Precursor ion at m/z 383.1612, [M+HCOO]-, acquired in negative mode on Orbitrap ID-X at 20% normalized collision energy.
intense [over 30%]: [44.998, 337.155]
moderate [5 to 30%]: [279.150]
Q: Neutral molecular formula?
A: C20H22N2O3
Q: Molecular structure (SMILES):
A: Cc1ccccc1OCC(=O)NCC1CC(=O)N(c2ccccc2)C1
